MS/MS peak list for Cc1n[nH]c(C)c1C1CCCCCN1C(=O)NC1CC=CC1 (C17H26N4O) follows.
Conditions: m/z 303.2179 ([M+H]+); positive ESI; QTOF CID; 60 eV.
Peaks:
intense, 30-100%: 98.0973 [C6H12N+],109.0770 [C6H9N2+],97.0767 [C5H9N2+] | moderate, 5-30%: 94.0661 [C6H8N+],135.0925 [C8H11N2+],81.0706 [C6H9+],79.0547 [C6H7+],67.0549 [C5H7+],68.0498 [C4H6N+],121.0768 [C7H9N2+],108.0810 [C7H10N+],80.0498 [C5H6N+] | faint, 0-5%: 77.0393 [C6H5+],120.0686 [C7H8N2+],123.0923 [C7H11N2+],119.0619 [C7H7N2+],70.0657 [C4H8N+],65.0387 [C5H5+],95.0737 [C6H9N+],69.0574 [C4H7N+]
CCS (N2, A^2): 179.6
